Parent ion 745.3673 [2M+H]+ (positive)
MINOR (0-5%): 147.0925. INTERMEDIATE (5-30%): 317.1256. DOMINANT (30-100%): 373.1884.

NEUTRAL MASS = 372.1798
FORMULA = C19H24N4O4
GROUPS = amide, lactam, pyridine
SMILES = CC(C)(C)OCc1cc(C(=O)NC2CCCN(c3cccnc3)C2=O)no1
INSTRUMENT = Bruker timsTOF Pro 2
COLLISION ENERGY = 40 eV
CCS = 273.6
